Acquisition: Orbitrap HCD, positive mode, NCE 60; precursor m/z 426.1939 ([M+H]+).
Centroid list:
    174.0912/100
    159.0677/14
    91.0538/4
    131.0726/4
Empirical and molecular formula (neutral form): C24H28ClN3O2
Structure, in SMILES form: COc1ccc2c(c1)c(CN1CCC(C(=O)NCc3ccccc3Cl)CC1)cn2C
Name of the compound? N-[(2-CHLOROPHENYL)METHYL]-1-[(5-METHOXY-1-METHYL-1H-INDOL-3-YL)METHYL]PIPERIDINE-4-CARBOXAMIDE
